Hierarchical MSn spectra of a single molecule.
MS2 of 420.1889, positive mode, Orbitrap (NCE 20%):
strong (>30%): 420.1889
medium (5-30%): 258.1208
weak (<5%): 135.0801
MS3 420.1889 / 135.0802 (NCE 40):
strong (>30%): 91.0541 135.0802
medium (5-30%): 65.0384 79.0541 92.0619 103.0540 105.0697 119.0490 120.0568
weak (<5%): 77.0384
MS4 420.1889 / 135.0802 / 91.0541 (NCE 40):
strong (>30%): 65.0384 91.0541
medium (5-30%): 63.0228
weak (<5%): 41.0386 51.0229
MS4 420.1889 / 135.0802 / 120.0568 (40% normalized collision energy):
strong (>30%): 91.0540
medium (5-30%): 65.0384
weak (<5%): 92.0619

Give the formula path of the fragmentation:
C22H25F3N3O2+, minus C13H14F3N3O gives C9H11O+, minus C2H4O gives C7H7+
C22H25F3N3O2+, minus C13H14F3N3O gives C9H11O+, minus CH3 gives C8H8O+
{"adduct": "[M+H]+", "formula": "C22H24F3N3O2", "smiles": "FC(F)(F)c1ccc(N2CC3CCN(C(=O)Cc4ccc(OC)c(C)c4)C3C2)nc1"}
